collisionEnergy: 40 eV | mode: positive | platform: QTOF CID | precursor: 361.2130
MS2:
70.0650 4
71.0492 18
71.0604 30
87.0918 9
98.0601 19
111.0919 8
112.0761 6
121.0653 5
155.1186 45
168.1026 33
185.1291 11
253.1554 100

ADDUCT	[M+H]+
FORMULA	C20H28N2O4
SMILES	Cc1ccccc1OCCCC(=O)N1CCN(C(=O)C2CCCO2)CC1
